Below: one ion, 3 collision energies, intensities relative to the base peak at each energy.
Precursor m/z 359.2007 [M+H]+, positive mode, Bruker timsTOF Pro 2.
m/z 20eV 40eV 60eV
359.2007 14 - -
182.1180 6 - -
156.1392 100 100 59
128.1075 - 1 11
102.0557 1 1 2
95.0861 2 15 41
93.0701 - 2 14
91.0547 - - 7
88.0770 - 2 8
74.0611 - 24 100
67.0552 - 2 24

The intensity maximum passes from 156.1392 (C9H18NO+) at low energy to 74.0611 (C3H8NO+) at high energy.
What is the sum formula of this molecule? C17H30N2O4S
Best-matching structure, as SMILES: O=C(NCCC1CCS(=O)(=O)CC1)N1CCOCC(C2CCC2)C1
